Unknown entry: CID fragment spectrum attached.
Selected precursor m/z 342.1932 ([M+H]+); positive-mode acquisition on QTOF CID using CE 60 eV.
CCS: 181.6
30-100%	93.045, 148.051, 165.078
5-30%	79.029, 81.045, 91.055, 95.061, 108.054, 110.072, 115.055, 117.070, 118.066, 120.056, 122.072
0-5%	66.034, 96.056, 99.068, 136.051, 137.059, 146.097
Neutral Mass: 341.1852
Precursor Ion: C18H24N5O2+
Fragments: 165.078 C7H9N4O+; 148.051 C7H6N3O+; 122.072 C6H8N3+; 120.056 C6H6N3+; 118.066 C8H8N+; 115.055 C9H7+; 93.045 C5H5N2+; 79.029 C4H3N2+
Diagnostic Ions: 91.055 = benzyl/tropylium
Formula: C18H23N5O2
Rdbe: 10
Groups: amide, tertiary amine, aniline nitrogen, benzene ring, morpholine
Smiles: CN(CC1OCCN(C)C1c1ccccc1)c1ccc(C(N)=O)nn1
